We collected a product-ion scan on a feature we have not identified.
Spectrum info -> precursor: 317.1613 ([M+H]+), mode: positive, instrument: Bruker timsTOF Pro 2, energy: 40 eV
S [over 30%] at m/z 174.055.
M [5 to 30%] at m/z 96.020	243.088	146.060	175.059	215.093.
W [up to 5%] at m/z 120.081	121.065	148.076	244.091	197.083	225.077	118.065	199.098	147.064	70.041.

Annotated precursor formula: C16H21N4O3+. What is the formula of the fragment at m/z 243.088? C12H11N4O2+. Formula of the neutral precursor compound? C16H20N4O3. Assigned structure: C(C)(C)(C)n1cnc(C(=O)Nc2cc(C(=O)O)c(C)cc2C)n1. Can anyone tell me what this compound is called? 5-(1-tert-butyl-1H-1,2,4-triazole-3-amido)-2,4-dimethylbenzoic acid.
